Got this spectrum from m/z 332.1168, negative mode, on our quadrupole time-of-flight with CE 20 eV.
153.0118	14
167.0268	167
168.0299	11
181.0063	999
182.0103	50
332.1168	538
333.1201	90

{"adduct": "[M-H]-", "candidate_formulas": "C17H20ClN3O2 (-1.0 ppm), C15H16FN5O3 (+1.1 ppm), C10H16F5N5O2 (+5.0 ppm), C13H13F2N9 (-6.4 ppm), C13H26Cl2FNO3 (-9.9 ppm); 58 CHNOPSFCl formulas within 10 ppm", "formula": "C17H20ClN3O2", "precursor_ion": "C17H19ClN3O2-", "smiles": "CC(C)Cn1cc(NC(=O)C2COc3ccc(Cl)cc3C2)cn1"}
